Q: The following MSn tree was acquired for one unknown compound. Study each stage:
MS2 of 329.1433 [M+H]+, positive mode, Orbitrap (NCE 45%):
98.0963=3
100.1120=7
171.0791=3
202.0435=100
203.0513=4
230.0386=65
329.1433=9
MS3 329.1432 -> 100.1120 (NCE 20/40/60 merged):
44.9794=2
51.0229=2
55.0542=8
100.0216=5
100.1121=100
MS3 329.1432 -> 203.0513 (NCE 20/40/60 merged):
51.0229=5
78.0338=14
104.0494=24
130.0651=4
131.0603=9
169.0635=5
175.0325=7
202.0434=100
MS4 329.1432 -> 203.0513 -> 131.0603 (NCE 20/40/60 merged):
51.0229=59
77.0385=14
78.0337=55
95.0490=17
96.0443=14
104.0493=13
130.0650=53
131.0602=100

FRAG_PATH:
C17H21N4OS+ -(C11H7N3OS)-> C6H14N+
C17H21N4OS+ -(C7H12NO)-> C10H9N3S+
Formula	C17H20N4OS
Smiles	CC1CCN(C(=O)CSc2ccc(-c3cccnc3)nn2)CC1
